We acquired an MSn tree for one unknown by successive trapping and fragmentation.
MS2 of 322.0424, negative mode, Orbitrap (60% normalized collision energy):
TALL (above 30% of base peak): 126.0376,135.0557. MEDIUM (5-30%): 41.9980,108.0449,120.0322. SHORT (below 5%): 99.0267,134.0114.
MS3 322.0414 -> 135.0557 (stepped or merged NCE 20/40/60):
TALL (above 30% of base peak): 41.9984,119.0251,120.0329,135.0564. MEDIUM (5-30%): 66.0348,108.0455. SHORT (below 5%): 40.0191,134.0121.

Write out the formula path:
C14H13ClN3O2S- -(C7H6ClNOS)-> C7H7N2O-
1. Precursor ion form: [M-H]-
2. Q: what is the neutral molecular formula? C14H14ClN3O2S
3. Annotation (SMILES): c1cc(NC(=O)Nc2sc(C)c(C)c2C(N)=O)ccc1Cl
